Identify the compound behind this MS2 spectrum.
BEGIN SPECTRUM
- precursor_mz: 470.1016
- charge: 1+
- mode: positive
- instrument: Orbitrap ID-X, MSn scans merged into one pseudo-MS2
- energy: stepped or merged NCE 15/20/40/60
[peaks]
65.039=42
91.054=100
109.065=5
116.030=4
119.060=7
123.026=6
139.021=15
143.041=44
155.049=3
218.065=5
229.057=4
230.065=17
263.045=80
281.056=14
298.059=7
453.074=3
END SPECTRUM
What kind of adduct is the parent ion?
[M+NH4]+
Give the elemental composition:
C20H18F2N2O4S2
Propose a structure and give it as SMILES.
c1(F)cc(NS(=O)(=O)c2ccc(C)cc2)c(NS(=O)(=O)c2ccc(C)cc2)cc1F
